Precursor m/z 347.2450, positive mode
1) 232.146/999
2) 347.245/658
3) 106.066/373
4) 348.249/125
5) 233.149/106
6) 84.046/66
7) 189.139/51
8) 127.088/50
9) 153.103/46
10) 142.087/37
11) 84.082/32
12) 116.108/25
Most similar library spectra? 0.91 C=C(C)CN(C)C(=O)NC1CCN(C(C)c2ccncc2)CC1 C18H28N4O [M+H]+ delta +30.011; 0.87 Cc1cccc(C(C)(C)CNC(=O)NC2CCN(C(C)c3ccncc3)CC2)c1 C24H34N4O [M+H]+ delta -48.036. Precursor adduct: [M+H]+. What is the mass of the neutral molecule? 346.2369. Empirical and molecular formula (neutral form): C19H30N4O2. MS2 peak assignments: 232.146 C13H18N3O+; 189.139 C12H17N2+; 127.088 C6H11N2O+; 106.066 C7H8N+; 84.046 C4H6NO+. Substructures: tertiary amine; urea; pyridine; piperidine; morpholine. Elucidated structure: CC1CN(C(=O)NC2CCN(C(C)c3ccncc3)CC2)C(C)CO1. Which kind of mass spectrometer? Bruker timsTOF Pro 2. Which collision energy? 20/40/60 eV combined. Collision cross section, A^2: 187.6.
